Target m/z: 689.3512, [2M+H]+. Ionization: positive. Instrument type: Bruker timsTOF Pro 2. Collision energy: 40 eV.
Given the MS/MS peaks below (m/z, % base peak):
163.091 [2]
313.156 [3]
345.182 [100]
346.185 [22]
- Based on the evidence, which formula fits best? C19H24N2O4
- Major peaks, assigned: 345.182 C19H25N2O4+; 313.156 C18H21N2O3+
- Groups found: ester, amide, lactam, methoxy, benzene ring
- Resolved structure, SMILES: COC(=O)CC1(CC(=O)Nc2cccc3c2CN(C)C3=O)CCCC1
- What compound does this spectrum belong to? methyl 2-(1-{[(2-methyl-1-oxo-2,3-dihydro-1H-isoindol-4-yl)carbamoyl]methyl}cyclopentyl)acetate
